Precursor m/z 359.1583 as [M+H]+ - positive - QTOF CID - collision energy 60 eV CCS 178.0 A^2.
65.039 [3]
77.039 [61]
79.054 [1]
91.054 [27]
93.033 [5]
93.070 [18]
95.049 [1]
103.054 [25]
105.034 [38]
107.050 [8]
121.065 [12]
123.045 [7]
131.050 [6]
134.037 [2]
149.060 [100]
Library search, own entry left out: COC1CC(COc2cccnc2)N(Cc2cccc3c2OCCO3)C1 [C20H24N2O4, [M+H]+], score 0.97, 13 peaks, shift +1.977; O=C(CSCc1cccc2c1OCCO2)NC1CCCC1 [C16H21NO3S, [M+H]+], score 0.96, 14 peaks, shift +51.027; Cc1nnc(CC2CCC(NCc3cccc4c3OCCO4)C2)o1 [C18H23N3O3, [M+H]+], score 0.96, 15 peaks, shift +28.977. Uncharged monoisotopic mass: 358.1504. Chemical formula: C17H21F3N2O3. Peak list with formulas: 105.034 C7H5O+, 103.054 C8H7+, 93.070 C7H9+, 91.054 C7H7+, 77.039 C6H5+. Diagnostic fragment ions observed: 91.054 = benzyl/tropylium, 77.039 = phenyl. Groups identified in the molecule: amide; secondary amine; benzene ring; piperidine; trifluoromethyl. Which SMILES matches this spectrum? c1ccc(CNC2CCC(C(F)(F)F)N(C(C)=O)C2)c2c1OCCO2.
